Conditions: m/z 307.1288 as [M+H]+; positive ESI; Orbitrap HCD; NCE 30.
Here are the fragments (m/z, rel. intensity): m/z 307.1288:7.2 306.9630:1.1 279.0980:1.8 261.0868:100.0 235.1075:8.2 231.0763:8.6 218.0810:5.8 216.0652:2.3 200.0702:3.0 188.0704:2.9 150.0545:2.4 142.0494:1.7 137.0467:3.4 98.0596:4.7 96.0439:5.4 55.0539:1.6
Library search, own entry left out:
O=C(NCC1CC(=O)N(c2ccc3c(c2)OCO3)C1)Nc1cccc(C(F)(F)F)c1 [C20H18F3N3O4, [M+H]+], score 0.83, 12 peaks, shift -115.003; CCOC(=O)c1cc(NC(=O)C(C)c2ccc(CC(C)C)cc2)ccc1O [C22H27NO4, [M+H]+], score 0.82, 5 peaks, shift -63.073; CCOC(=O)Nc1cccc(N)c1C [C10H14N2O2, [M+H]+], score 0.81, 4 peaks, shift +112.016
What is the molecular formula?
C15H18N2O5
Note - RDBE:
8
Which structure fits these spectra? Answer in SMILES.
CCOC(=O)NCC1CC(=O)N(c2ccc3c(c2)OCO3)C1
